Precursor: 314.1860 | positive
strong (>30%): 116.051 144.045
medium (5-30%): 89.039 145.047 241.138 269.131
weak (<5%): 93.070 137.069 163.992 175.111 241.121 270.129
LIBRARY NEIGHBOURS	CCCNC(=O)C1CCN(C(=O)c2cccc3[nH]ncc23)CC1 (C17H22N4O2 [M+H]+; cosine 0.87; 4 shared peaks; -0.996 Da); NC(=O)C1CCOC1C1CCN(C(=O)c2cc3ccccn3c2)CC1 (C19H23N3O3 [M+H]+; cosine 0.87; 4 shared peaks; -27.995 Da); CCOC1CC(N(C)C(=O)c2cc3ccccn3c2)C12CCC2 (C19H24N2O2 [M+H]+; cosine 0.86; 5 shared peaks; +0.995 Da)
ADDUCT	[M+H]+
CANDIDATE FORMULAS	C18H23N3O2 (-1.0 ppm), C11H23N9S (-3.2 ppm), C13H23F4N3O (+3.2 ppm), C12H28ClN3O4 (+6.0 ppm), C13H29FNO4P (-9.9 ppm); 25 CHNOPSFCl formulas within 10 ppm
FORMULA	C18H23N3O2
FRAGMENTS	269.131 C16H17N2O2+; 241.138 C15H17N2O+; 144.045 C9H6NO+; 116.051 C8H6N+; 93.070 C7H9+; 89.039 C7H5+
SMILES	CCNC(=O)C1(NC(=O)c2ccc3cc[nH]c3c2)CCCCC1
INSTRUMENT	Bruker timsTOF Pro 2
COLLISION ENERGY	20/40/60 eV combined
CCS	177.8
